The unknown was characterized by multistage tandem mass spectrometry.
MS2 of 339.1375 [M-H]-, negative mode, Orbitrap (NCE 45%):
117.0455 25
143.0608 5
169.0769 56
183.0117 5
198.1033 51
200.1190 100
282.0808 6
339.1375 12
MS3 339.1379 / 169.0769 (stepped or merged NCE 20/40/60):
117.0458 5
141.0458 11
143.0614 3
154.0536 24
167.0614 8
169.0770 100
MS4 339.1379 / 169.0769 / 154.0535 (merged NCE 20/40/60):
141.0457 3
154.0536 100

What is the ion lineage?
C19H20ClN4-, minus C8H11ClN2 gives C11H9N2-, minus CH3 gives C10H6N2-
- Neutral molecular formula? C19H21ClN4
- Identify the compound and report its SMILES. c1ccc(CN=C2Nc3ccccc3NC23CCNCC3)cc1Cl
- Structure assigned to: Liproxstatin-1
